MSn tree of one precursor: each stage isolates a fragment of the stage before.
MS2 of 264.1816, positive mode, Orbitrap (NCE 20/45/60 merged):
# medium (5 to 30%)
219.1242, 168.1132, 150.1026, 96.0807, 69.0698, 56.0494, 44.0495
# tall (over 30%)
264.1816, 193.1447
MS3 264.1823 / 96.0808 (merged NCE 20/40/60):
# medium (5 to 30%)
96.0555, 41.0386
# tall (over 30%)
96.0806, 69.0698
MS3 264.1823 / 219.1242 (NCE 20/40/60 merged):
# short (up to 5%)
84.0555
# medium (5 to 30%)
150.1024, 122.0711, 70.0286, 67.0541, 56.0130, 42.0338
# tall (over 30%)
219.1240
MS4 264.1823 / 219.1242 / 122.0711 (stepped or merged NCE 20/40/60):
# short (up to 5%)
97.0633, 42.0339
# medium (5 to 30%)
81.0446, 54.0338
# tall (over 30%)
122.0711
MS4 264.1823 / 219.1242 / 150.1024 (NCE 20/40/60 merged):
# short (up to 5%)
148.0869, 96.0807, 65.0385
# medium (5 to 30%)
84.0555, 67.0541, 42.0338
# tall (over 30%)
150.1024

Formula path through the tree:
C13H22N5O+, minus C2H7N gives C11H15N4O+, minus C5H7NO gives C6H8N3+
C13H22N5O+, minus C2H7N gives C11H15N4O+, minus C3H3NO gives C8H12N3+
1. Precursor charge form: [M+H]+
2. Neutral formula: C13H21N5O
3. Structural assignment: CCNC(=O)N1CCn2c(nnc2C2CCCC2)C1
